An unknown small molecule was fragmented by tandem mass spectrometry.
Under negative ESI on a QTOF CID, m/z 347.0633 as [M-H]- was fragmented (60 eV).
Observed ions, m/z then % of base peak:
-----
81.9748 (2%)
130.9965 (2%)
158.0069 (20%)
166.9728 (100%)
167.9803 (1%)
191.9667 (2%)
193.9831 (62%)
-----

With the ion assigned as [M-H]-, the free molecule has mass 347.0633 + 1.0073 = 348.0706.
Formula: C17H17ClN2O2S, +1.9 ppm, RDBE 10 (one of 115 candidates at 10 ppm).
Main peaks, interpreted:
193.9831 C9H5ClNS-, loss of C8H11NO2
158.0069 C9H4NS-, loss of C8H12ClNO2
Result: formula C17H17ClN2O2S, SMILES O=C(O)C1CC2CCC1N2Cc1nc(-c2cccc(Cl)c2)cs1
